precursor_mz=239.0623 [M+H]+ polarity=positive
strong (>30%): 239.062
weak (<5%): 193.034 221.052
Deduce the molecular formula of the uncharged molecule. C11H8F2N2O2. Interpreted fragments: 221.052 C11H7F2N2O+. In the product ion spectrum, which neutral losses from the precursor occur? H2O (water) to 221.052. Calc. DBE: 8. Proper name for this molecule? 1-(2,6-difluorophenyl)-5-methyl-1H-pyrazole-3-carboxylic acid. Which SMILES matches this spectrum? Cc1cc(C(=O)O)nn1-c1c(F)cccc1F. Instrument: Orbitrap ID-X. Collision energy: NCE 20.
